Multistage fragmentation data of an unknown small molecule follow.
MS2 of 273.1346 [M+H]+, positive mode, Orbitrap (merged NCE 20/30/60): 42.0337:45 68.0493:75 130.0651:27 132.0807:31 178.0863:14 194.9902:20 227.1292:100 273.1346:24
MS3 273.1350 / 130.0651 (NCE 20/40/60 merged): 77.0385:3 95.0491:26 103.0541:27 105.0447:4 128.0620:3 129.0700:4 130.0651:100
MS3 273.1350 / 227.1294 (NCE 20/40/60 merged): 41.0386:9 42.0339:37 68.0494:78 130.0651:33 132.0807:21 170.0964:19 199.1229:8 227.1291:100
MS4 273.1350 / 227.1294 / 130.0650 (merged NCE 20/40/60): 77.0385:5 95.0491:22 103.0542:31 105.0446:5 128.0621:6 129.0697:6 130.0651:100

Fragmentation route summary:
C14H17N4O2+, minus C5H9N3O2 gives C9H8N+
C14H17N4O2+, minus CH2O2 gives C13H15N4+, minus C4H7N3 gives C9H8N+
Formula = C14H16N4O2
Smiles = Cn1cc(CN2Cc3ccccc3CC2C(=O)O)nn1
Name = 2-[(1-methyl-1H-1,2,3-triazol-4-yl)methyl]-1,2,3,4-tetrahydroisoquinoline-3-carboxylic acid
